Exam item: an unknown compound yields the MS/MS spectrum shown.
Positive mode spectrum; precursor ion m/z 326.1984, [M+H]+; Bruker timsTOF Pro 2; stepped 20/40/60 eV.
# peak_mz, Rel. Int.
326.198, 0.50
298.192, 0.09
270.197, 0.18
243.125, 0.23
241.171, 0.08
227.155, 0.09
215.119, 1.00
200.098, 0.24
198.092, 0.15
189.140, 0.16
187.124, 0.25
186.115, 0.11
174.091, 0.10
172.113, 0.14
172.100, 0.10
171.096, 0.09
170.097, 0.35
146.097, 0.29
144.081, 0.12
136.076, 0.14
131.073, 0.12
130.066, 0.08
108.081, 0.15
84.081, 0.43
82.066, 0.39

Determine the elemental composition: C18H23N5O
Substance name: 4-methyl-1-[5-methyl-1-(piperidin-4-yl)-1H-1,2,3-triazole-4-carbonyl]-2,3-dihydro-1H-indole
Assigned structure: Cc1cccc2c1CCN2C(=O)c1nnn(C2CCNCC2)c1C
